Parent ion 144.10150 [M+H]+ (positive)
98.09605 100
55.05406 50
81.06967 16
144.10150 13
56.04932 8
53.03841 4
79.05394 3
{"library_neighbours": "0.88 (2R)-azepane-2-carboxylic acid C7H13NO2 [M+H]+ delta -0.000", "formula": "C7H13NO2", "fragments": "98.09605 C6H12N+; 81.06967 C6H9+; 79.05394 C6H7+; 56.04932 C3H6N+; 55.05406 C4H7+; 53.03841 C4H5+", "smiles": "NC(CC1CCC1)C(=O)O", "name": "2-Amino-3-cyclobutylpropanoic acid", "instrument": "Orbitrap ID-X, MSn scans merged into one pseudo-MS2", "collision_energy": "merged NCE 15/20/40/60"}
